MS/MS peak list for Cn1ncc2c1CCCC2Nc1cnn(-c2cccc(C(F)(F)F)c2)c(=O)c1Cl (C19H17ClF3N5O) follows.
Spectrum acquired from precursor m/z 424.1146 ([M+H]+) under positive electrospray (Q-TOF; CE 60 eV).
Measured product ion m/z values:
93.0575=22; 94.0656=73 "C6H8N+"; 108.0810=26 "C7H10N+"; 120.0688=26; 135.0922=999 "C8H11N2+"; 270.0248=44 "C11H7ClF2N3O+"
Collision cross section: 201.8
